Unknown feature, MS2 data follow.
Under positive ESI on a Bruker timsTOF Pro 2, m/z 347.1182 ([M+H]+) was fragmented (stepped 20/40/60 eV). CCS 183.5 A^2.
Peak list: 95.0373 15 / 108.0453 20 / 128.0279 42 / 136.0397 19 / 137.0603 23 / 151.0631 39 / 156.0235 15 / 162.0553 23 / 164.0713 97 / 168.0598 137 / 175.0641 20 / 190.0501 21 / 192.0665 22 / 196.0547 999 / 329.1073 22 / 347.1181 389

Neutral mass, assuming [M+H]+: 347.1182 - 1.0073 = 346.1109 Da.
Of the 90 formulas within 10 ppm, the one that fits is C16H18N4O3S (+2.8 ppm, RDBE 10).
Taking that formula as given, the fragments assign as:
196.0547 C8H10N3OS+, loss of C8H9NO2
168.0598 C7H10N3S+, loss of C9H9NO3
164.0713 C9H10NO2+, loss of C7H9N3OS
128.0279 C4H6N3S+, loss of C12H13NO3
Observed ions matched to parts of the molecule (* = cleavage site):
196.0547 *C(=O)CSc1nnc(C)n1CC=C
168.0598 *CSc1nnc(C)n1CC=C
Matched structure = N-(2,3-dihydro-1,4-benzodioxin-6-yl)-2-{[5-methyl-4-(prop-2-en-1-yl)-4H-1,2,4-triazol-3-yl]sulfanyl}acetamide, C16H18N4O3S, C=CCn1c(C)nnc1SCC(=O)Nc1ccc2c(c1)OCCO2
